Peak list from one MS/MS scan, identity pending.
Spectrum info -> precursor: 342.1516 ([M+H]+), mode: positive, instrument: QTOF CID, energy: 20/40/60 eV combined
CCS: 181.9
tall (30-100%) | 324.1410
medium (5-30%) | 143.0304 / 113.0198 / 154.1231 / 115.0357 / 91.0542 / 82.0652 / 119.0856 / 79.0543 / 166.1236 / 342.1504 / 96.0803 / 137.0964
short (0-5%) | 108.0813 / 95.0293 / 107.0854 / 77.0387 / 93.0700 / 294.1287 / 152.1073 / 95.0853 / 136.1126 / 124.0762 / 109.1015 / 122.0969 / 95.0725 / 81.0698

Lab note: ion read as [M+H]+, so M = 342.1516 - 1.0073 = 341.1443 Da.
Taking C17H21F2NO4 from the 48 candidates at 10 ppm (+1.3 ppm error, RDBE 7).
Interpreting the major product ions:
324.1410 C17H20F2NO3+, loss of water (H2O)
154.1231 C9H16NO+, loss of C8H6F2O3
143.0304 C7H5F2O+, loss of C10H17NO3
115.0357 C6H5F2+, loss of C11H17NO4
113.0198 C6H3F2+, loss of C11H19NO4
91.0542 C7H7+, loss of C10H15F2NO4
82.0652 C5H8N+, loss of C12H14F2O4
Assign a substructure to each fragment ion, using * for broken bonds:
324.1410 *C1(C2CCOC2)CCN(C(=O)COc2cc(F)cc(F)c2)CC1
154.1231 *N1CCC(*)(C2CCOC2)CC1
143.0304 *COc1cc(F)cc(F)c1
115.0357 *c1cc(F)cc(F)c1
Match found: C17H21F2NO4 / O=C(COc1cc(F)cc(F)c1)N1CCC(O)(C2CCOC2)CC1
